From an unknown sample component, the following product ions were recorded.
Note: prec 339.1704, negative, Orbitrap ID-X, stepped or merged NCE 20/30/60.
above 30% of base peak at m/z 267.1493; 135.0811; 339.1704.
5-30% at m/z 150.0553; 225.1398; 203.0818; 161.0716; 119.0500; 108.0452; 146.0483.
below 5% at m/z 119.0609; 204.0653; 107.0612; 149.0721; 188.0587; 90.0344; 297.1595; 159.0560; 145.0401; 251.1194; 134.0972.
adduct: [M-H]-
formula: C20H24N2O3
groups: amide; benzene ring
smiles: CC(=O)Nc1cccc(NC(=O)C(C)Oc2ccc(C(C)C)cc2)c1
name: N-[3-(acetylamino)phenyl]-2-(4-isopropylphenoxy)propanamide
